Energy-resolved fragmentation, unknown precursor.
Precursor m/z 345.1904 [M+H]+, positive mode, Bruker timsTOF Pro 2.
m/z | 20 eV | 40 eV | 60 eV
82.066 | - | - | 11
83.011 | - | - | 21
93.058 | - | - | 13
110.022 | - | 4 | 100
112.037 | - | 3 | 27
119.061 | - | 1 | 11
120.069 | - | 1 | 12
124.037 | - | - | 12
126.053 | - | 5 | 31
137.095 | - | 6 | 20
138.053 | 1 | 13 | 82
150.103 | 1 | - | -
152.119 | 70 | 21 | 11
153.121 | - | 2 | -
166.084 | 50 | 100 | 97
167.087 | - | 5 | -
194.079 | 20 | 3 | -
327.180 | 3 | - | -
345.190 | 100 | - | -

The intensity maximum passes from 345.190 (C16H24F3N4O+) at low energy to 110.022 (C3H3F3N+) at high energy.
Which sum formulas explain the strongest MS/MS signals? 194.079 C8H11F3NO+; 166.084 C7H11F3N+; 138.053 C5H7F3N+; 126.053 C4H7F3N+; 124.037 C4H5F3N+; 120.069 C7H8N2+; 119.061 C7H7N2+; 112.037 C3H5F3N+. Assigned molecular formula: C16H23F3N4O. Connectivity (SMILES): N(C)(C)c1ncccc1N(C)C(=O)C1CCCN(CC(F)(F)F)C1.
